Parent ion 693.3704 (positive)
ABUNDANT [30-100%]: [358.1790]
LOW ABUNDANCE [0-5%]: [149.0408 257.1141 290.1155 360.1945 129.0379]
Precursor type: [2M+Na]+
Anyone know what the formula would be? C19H26FNO3
What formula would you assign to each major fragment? 358.1790 C19H26FNNaO3+
Inferred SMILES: O=C(CCc1cccc(OC2CCCC2)c1)N1CC(F)CC1CO
MS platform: Bruker timsTOF Pro 2
Collision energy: 60 eV
CCS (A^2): 249.0
